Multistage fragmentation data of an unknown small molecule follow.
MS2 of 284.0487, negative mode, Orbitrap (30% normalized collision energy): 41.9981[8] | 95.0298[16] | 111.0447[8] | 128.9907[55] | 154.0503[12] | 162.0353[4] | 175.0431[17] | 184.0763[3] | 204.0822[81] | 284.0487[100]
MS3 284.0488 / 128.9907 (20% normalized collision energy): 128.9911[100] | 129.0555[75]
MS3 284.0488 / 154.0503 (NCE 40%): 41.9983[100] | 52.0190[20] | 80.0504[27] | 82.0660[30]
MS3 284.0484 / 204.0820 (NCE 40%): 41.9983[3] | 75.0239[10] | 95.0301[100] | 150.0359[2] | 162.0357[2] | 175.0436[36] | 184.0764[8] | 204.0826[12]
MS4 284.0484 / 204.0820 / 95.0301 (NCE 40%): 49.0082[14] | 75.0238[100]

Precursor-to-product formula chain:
C13H12ClFNO3-, minus C7H9NO3 gives C6H3ClF-
C13H12ClFNO3-, minus C6H4ClF gives C7H8NO3-
C13H12ClFNO3-, minus CHClO2 gives C12H11FNO-, minus C6H7NO gives C6H4F-
{"adduct": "[M-H]-", "formula": "C13H13ClFNO3", "smiles": "O=C(NC1(C(=O)O)CCCC1)c1cccc(F)c1Cl"}
